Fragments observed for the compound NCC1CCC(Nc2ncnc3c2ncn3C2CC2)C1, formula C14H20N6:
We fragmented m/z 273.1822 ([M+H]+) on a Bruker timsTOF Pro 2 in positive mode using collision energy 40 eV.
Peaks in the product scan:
strong (>30%): 176.0937 [C8H10N5+] 136.0626 [C5H6N5+]
medium (5-30%): 200.0933 [C10H10N5+] 98.0970 [C6H12N+] 81.0697 [C6H9+] 79.0543 [C6H7+]
weak (<5%): 256.1544 [C14H18N5+] 214.1090 [C11H12N5+] 188.0939 [C9H10N5+] 174.0788 [C8H8N5+] 159.0676 [C8H7N4+] 134.0717 119.0368 [C5H3N4+] 77.0386 [C6H5+]
